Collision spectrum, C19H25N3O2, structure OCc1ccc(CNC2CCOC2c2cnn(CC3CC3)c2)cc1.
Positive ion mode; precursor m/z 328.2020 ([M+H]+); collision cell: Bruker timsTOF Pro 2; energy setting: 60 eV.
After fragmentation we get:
91.0552	999	C7H7+
77.0397	983	C6H5+
93.0707	415	C7H9+
121.0655	102	C8H9O+
103.0550	63	C8H7+
79.0554	39	C6H7+
CCS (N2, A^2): 190.8
